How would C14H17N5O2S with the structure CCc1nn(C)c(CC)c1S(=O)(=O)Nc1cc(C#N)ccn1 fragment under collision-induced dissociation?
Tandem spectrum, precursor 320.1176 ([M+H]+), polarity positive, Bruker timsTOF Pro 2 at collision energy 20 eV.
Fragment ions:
# intense (over 30%)
201.0697 320.1182
# moderate (5 to 30%)
137.1072 139.1230 246.0692
# faint (up to 5%)
138.1146 203.0654 254.1394
